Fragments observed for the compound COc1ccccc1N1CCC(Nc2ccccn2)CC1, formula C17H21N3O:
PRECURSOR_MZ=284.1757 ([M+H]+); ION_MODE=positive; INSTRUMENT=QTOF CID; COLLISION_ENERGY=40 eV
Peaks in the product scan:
- over 30%: 121.0527 [C7H7NO+] 136.0761 [C8H10NO+] 162.0919 [C10H12NO+] 174.0918 [C11H12NO+] 190.1232 [C12H16NO+]
- 5 to 30%: 120.0447 [C7H6NO+] 133.0528 [C8H7NO+] 133.0766 [C8H9N2+] 134.0601 [C8H8NO+] 135.0672 [C8H9NO+] 148.0756 [C9H10NO+] 175.0984 [C11H13NO+]
